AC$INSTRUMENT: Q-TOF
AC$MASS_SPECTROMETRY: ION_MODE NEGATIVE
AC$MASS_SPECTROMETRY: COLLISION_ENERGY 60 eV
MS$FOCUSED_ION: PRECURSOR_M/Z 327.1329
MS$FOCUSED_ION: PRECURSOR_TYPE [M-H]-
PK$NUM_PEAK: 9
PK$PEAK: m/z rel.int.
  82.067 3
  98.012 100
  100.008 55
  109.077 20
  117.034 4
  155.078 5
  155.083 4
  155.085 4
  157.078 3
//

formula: C16H19F3N2O2
rdbe: 7
groups: imide, urea, benzene ring, trifluoromethyl
smiles: CCC(C)C1NC(=O)N(CC(c2ccccc2)C(F)(F)F)C1=O
